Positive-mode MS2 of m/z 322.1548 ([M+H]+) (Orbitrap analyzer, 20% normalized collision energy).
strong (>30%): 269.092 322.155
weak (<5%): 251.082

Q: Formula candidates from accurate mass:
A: C11H20F5N3O2 (-0.1 ppm), C9H17F2N9O2 (+0.6 ppm), C19H19N3O2 (-0.6 ppm), C12H24F4NO2P (-1.7 ppm); 17 CHNOPSFCl formulas within 5 ppm
Q: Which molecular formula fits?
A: C19H19N3O2
Q: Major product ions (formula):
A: 251.082 C15H11N2O2+
Q: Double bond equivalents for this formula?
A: 12
Q: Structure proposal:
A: COc1ccc(-c2c(C(=O)N3CCCC3)nc3ccccn23)cc1
Q: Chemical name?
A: 1-[3-(4-METHOXYPHENYL)IMIDAZO[1,2-A]PYRIDINE-2-CARBONYL]PYRROLIDINE
